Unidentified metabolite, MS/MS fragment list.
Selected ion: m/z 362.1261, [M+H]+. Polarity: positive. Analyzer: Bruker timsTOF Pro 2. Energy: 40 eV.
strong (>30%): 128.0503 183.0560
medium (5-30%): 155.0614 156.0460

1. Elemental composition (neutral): C19H15N5O3
2. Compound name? 2-{3-oxo-2H,3H-[1,2,4]triazolo[4,3-a]pyridin-2-yl}ethyl 2-(pyrimidin-5-yl)benzoate
3. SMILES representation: O=C(OCCn1nc2ccccn2c1=O)c1ccccc1-c1cncnc1
